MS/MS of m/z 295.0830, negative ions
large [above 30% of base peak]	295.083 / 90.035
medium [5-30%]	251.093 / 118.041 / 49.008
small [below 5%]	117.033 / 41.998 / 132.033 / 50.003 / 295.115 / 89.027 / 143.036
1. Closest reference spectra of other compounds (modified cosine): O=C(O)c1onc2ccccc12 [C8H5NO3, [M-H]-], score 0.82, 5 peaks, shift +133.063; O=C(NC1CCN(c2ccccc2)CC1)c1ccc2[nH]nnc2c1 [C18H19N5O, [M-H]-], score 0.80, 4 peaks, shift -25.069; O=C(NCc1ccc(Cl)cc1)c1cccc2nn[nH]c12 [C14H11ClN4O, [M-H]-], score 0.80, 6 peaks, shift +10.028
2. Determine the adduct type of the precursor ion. [M-H]-
3. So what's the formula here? C15H12N4O3
4. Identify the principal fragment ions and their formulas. 251.093 C14H11N4O-, 118.041 C6H4N3-, 117.033 C6H3N3-
5. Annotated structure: C(=O)(O)c1cccc(CNC(=O)c2ccc3n[nH]nc3c2)c1
6. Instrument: Orbitrap ID-X
7. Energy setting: NCE 20/45/60 merged
